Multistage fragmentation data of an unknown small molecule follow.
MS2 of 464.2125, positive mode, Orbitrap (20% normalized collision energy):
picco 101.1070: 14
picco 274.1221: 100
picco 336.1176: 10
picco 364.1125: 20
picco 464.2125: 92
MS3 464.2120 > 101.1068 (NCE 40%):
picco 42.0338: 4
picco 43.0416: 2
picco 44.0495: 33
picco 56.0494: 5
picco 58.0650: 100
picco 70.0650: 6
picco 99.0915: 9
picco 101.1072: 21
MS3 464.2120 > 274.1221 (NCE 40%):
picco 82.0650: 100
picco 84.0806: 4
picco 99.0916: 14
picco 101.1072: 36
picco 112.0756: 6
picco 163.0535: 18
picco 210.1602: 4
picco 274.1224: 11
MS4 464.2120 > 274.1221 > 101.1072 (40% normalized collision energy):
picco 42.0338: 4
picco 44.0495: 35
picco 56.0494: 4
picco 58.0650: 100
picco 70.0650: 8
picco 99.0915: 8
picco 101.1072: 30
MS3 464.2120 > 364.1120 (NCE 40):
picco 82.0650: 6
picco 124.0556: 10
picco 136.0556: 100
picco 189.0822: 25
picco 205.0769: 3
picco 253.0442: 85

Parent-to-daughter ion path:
C22H31FN5O3S+ -(C17H18FN3O3S)-> C5H13N2+
C22H31FN5O3S+ -(C11H11FN2)-> C11H20N3O3S+ -(C6H7NO3S)-> C5H13N2+
{"adduct": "[M+H]+", "formula": "C22H30FN5O3S", "name": "1-(1-{[1-(4-FLUOROPHENYL)-3,5-DIMETHYL-1H-PYRAZOL-4-YL]SULFONYL}PIPERIDINE-4-CARBONYL)-4-METHYLPIPERAZINE", "smiles": "Cc1nn(-c2ccc(F)cc2)c(C)c1S(=O)(=O)N1CCC(C(=O)N2CCN(C)CC2)CC1"}
